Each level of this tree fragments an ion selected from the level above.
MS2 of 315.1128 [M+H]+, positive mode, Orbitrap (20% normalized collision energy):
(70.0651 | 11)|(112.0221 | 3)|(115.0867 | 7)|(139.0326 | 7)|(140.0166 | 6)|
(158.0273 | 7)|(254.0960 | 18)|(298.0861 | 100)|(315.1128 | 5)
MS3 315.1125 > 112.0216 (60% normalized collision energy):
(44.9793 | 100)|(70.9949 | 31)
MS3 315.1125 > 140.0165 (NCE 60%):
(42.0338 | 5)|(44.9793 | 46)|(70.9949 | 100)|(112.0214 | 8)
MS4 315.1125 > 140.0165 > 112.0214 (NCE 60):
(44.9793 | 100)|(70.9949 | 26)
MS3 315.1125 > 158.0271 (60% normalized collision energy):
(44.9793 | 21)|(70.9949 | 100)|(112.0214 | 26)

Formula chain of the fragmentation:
C12H19N4O4S+ -(C7H13N3O4)-> C5H6NS+
C12H19N4O4S+ -(C6H13N3O3)-> C6H6NOS+ -(CO)-> C5H6NS+
Molecular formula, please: C12H18N4O4S
Candidate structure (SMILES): Cc1nc(CC(=O)NC(CCCNC(N)=O)C(=O)O)cs1
